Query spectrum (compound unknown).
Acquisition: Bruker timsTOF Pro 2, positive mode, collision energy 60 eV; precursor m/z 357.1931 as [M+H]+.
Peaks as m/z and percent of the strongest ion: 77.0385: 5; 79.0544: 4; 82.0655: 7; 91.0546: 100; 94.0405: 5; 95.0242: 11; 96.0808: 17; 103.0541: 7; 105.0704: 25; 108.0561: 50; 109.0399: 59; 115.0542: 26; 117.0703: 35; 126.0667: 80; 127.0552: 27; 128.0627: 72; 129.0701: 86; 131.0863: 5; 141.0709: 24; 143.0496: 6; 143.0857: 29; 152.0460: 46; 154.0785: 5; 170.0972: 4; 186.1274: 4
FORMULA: C19H24N4O3
SMILES: COc1nccc(NC(=O)N2CCCC(CO)(Cc3ccccc3)C2)n1
